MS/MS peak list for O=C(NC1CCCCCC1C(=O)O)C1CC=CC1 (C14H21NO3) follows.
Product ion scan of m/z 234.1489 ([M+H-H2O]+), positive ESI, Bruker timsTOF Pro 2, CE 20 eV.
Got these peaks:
[
95.0862;6
123.0808;100
140.1084;16
]
Collision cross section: 153.2
